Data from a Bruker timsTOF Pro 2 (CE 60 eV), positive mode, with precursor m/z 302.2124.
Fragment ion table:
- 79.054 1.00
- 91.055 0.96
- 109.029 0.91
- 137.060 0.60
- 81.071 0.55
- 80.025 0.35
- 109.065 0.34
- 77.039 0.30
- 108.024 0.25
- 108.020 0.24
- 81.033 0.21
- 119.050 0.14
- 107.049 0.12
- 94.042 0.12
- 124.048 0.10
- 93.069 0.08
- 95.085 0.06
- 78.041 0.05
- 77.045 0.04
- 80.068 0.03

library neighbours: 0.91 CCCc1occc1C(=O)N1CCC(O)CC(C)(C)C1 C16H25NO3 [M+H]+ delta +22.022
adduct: [M+H-H2O]+
formula: C19H29NO3
smiles: CCCc1occc1C(=O)N1CCCC1C1CCCCC1(C)O
